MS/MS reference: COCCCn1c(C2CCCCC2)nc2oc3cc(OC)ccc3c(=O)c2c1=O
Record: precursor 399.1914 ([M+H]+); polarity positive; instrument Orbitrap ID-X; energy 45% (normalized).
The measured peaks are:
45.033 62
73.064 60
327.134 100
341.150 19
367.165 19
399.192 18
